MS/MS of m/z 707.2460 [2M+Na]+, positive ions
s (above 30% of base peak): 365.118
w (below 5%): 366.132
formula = C18H16F2N4O
instrument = Bruker timsTOF Pro 2
collision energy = 20 eV
ccs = 249.1
